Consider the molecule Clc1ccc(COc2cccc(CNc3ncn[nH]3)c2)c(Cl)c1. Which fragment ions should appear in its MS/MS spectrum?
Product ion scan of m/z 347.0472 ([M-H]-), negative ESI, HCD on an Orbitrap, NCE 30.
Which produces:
82.0278 : 100; 83.0358 : 9; 187.0615 : 43; 188.0694 : 98; 199.0618 : 11; 201.0773 : 70; 311.0706 : 8; 347.0463 : 26
